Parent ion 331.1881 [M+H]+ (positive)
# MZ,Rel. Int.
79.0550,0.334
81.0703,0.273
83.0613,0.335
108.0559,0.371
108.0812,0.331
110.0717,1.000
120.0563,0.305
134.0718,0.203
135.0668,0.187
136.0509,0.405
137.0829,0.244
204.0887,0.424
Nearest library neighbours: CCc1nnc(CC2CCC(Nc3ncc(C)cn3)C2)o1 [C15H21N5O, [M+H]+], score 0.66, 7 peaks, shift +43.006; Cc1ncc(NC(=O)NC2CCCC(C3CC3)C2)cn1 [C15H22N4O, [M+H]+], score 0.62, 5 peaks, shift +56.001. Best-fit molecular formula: C16H22N6O2. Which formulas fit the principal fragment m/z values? 204.0887 C9H10N5O+; 136.0509 C6H6N3O+; 110.0717 C5H8N3+. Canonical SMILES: CCC1CC(C(=O)Nc2cn(C)nc2-c2cnn(C)c2)CC(=O)N1. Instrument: Bruker timsTOF Pro 2. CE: 60 eV. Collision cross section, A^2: 176.1.
